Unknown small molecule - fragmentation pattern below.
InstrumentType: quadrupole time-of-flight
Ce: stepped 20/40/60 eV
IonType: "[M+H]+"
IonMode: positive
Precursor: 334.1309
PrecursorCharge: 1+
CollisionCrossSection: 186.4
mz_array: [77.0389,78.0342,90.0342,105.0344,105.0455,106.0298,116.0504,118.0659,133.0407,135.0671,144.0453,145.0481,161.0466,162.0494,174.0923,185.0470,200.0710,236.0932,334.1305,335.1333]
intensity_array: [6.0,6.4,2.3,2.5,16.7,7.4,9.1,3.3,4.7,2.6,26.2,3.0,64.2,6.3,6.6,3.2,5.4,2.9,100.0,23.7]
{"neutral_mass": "333.1226", "precursor_ion": "C18H16N5O2+", "formula": "C18H15N5O2", "rdbe": "14", "smiles": "CCc1onc(-c2ccccc2)c1C(=O)Nc1ccc2[nH]nnc2c1"}
